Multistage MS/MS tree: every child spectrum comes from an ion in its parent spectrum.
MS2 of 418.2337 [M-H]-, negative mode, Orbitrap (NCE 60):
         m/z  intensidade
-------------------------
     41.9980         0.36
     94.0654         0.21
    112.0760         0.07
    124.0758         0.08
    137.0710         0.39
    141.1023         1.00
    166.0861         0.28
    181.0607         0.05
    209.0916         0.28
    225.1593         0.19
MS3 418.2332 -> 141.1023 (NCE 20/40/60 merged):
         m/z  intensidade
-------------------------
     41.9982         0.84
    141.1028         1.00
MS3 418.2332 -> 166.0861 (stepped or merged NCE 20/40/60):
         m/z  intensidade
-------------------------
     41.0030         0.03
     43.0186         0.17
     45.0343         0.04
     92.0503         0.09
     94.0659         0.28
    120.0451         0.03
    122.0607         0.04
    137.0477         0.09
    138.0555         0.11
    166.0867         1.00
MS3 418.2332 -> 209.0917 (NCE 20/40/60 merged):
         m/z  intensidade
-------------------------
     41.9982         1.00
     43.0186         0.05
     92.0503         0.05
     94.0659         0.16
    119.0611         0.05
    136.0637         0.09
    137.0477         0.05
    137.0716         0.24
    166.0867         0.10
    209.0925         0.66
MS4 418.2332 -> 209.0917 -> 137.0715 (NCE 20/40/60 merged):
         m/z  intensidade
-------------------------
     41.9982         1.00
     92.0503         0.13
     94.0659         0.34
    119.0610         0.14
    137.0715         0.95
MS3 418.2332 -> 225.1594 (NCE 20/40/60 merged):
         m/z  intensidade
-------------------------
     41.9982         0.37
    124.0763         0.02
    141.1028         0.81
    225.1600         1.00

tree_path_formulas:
C22H32N3O5- -(C15H19NO4)-> C7H13N2O-
C22H32N3O5- -(C13H20N2O3)-> C9H12NO2-
C22H32N3O5- -(C12H19NO2)-> C10H13N2O3- -(C3H4O2)-> C7H9N2O-
C22H32N3O5- -(C10H11NO3)-> C12H21N2O2-
Question: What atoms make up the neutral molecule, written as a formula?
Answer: C22H33N3O5
Question: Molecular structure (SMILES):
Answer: CCOC(=O)c1c(C)[nH]c(C(=O)N2CCC(CC(=O)NCC3CCCO3)CC2)c1C
